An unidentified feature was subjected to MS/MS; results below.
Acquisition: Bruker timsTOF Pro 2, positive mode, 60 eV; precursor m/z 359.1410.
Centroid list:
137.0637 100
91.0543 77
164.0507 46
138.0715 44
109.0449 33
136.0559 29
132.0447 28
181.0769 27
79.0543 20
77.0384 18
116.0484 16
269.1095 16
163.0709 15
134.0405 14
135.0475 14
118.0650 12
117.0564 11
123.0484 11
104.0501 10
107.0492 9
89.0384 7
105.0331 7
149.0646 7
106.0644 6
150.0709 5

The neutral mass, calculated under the [M+H]+ assumption, is 359.1410 - 1.0073 = 358.1337 Da.
Elemental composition C19H19FN2O4 (+2.3 ppm, RDBE 11), picked from 92 formulas within 10 ppm.
Breaking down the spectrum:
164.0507 C9H7FNO+, loss of C10H13NO3
138.0715 C8H9FN+, loss of C11H11NO4
137.0637 C8H8FN+, loss of C11H12NO4
109.0449 C7H6F+, loss of C12H14N2O4; fluorobenzyl
91.0543 C7H7+, loss of C12H13FN2O4; benzyl/tropylium
Fragments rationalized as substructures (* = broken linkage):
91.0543 *C(*)c1ccccc1
All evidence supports C19H19FN2O4 with the connectivity O=C(NC(C(=O)O)c1ccccc1)c1ccc(N2CCOCC2)c(F)c1.
